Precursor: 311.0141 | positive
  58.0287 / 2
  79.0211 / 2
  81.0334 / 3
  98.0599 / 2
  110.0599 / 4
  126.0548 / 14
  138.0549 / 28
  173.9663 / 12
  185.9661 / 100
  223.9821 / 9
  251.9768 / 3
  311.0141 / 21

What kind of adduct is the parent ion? [M+H]+. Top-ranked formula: C11H11BrN4O2. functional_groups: imide, pyrrolidine, pyrimidine, aryl bromide. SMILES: CN1C(=O)C2CN(c3ncc(Br)cn3)CC2C1=O. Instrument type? Orbitrap ID-X. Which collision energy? 45% (normalized).
